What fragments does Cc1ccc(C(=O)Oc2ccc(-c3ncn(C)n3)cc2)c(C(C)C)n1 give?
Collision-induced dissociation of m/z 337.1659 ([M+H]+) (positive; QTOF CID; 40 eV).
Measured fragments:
92.0505/0.03 "C6H6N+"
93.0576/0.02 "C6H7N+"
106.0662/0.03
107.0739/0.47
120.0818/1.00 "C8H10N+"
134.0974/0.21 "C9H12N+"
144.0820/0.12 "C10H10N+"
148.0767/0.26 "C9H10NO+"
162.0924/0.45 "C10H12NO+"
175.0744/0.02
176.0826/0.64 "C9H10N3O+"
277.1437/0.05
309.1704/0.04
337.1662/0.34 "C19H21N4O2+"
